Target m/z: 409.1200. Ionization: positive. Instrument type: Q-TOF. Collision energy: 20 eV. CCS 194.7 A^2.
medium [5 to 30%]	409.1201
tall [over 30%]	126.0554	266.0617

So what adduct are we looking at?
[M+H]+
Provide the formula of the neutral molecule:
C22H17FN2O5
Label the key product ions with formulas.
266.0617 C16H9FNO2+; 126.0554 C6H8NO2+
rdbe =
15
So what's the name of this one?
2-(2,5-dioxopyrrolidin-1-yl)ethyl 2-[5-(4-fluorophenyl)-1,3-oxazol-2-yl]benzoate
Molecular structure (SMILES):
O=C(OCCN1C(=O)CCC1=O)c1ccccc1-c1ncc(-c2ccc(F)cc2)o1
